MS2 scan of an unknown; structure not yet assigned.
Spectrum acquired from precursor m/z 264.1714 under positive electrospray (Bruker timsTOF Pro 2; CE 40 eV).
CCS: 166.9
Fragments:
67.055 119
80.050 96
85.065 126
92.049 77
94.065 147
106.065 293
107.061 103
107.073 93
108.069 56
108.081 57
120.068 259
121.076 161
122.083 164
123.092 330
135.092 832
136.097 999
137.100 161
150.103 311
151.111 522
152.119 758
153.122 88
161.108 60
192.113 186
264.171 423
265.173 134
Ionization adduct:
[M+H]+
neutral_monoisotopic_mass:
263.1634
Annotated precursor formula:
C14H22N3O2+
Annotated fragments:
152.119 C8H14N3+; 135.092 C8H11N2+; 123.092 C7H11N2+
Ion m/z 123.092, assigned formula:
C7H11N2+
Which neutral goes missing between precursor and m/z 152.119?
C6H8O2
Top-ranked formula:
C14H21N3O2
How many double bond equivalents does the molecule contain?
6
Which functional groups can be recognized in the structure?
amide, aniline nitrogen, pyridine
Candidate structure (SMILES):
CN(C)c1cc(CNC(=O)C2CCOCC2)ccn1
Known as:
N-{[2-(dimethylamino)pyridin-4-yl]methyl}oxane-4-carboxamide
